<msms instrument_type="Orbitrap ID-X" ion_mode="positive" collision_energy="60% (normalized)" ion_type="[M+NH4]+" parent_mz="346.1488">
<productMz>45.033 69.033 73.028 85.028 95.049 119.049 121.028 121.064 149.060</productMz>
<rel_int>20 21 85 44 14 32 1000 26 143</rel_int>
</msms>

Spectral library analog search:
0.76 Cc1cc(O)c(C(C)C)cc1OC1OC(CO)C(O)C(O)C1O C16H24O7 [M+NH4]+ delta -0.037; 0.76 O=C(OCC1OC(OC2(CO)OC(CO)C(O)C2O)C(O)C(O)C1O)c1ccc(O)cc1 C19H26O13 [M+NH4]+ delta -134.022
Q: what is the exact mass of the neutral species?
328.1158
Which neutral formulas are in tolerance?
C14H23F3OS2 (+2.2 ppm), C15H20O8 (-2.6 ppm), C11H25ClN4OS2 (-2.6 ppm); 31 CHNOPSFCl formulas within 5 ppm
What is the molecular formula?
C15H20O8
What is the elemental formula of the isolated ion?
C15H24NO8+
Structural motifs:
ketone, phenol, alcohol, glycoside, benzene ring
Report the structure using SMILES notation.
O=C(CCOC1OC(CO)C(O)C(O)C1O)c1ccc(O)cc1
Known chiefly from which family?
Pinaceae
